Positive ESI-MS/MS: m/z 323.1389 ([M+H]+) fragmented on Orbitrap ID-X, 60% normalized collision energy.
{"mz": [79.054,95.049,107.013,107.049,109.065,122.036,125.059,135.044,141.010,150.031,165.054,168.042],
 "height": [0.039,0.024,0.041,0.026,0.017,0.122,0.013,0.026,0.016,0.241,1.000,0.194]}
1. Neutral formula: C19H18N2O3
2. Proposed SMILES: COc1cccc(OC)c1C(=O)Nc1ccccc1-n1cccc1
